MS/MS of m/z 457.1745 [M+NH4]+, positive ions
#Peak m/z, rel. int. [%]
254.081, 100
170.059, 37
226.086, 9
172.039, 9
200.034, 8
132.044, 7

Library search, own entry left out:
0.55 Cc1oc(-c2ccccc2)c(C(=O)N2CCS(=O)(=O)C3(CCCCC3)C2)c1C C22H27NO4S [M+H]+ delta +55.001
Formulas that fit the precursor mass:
C14H23ClF5N5O3 (-0.6 ppm), C15H28Cl2N7O2P (-2.8 ppm), C27H21NO5 (-3.0 ppm); 109 CHNOPSFCl formulas within 5 ppm
Provide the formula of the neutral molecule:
C27H21NO5
Which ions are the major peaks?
254.081 C15H12NO3+; 226.086 C14H12NO2+; 200.034 C11H6NO3+; 172.039 C10H6NO2+; 170.059 C11H8NO+
Give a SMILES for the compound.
O=C(OCC(=O)c1cccc2ccccc12)c1cccc(N2C(=O)C3CC=CCC3C2=O)c1
Which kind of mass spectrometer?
Orbitrap ID-X
Which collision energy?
60% (normalized)
